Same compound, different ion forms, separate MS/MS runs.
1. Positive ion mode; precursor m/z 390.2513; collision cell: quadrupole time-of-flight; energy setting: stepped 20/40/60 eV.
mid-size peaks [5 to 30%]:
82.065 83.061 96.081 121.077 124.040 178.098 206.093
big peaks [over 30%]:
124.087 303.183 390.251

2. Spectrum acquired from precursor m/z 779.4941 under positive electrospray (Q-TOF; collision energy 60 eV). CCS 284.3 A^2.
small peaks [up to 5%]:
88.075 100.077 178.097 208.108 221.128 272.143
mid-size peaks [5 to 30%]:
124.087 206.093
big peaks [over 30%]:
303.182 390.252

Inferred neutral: 389.2440 from 390.2513 as [M+H]+; 389.2434 from 779.4941 as [2M+H]+
Question: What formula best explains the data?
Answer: C20H31N5O3
Question: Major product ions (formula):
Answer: from the [M+H]+ precursor, 303.183 C16H23N4O2+; 206.093 C10H12N3O2+; 178.098 C9H12N3O+; 124.087 C6H10N3+; 124.040 C6H6NO2+
Question: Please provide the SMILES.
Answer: CN1C(=O)CC(C(=O)N2CCC(C)(N3CCOCC3)CC2)C1c1nccn1C
